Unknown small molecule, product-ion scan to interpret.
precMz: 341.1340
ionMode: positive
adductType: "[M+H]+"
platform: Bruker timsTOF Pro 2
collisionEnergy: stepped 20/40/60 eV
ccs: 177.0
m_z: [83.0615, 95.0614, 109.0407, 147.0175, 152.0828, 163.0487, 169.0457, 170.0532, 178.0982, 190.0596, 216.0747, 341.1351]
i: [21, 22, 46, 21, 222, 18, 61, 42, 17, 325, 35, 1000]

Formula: C14H15F3N6O
Name: 4-methoxy-2-{4-[4-(trifluoromethyl)pyrimidin-2-yl]piperazin-1-yl}pyrimidine
Smiles: c1(N2CCN(c3nccc(C(F)(F)F)n3)CC2)nccc(OC)n1
